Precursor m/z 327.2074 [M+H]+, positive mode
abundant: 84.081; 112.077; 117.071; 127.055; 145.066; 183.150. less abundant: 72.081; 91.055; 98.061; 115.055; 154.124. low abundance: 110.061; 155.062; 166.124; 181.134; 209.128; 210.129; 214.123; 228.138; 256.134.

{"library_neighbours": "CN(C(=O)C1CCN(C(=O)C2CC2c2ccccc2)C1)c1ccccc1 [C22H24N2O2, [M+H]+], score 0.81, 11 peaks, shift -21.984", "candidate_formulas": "C20H26N2O2 (+2.1 ppm), C16H32ClFO3 (-7.0 ppm), C13H31FN4S2 (+8.3 ppm), C14H31ClN2O4 (+8.9 ppm), C13H31N2O5P (+9.4 ppm); 27 CHNOPSFCl formulas within 10 ppm", "formula": "C20H26N2O2", "diagnostic_ions": "91.055 = benzyl/tropylium, 84.081 = tetrahydropyridinium (piperidine type)", "groups": "amide, benzene ring, piperidine, pyrrolidine", "smiles": "O=C(C1CCCN(C(=O)C2CC2c2ccccc2)C1)N1CCCC1", "instrument": "Bruker timsTOF Pro 2", "collision_energy": "40 eV", "ccs": "181.7"}
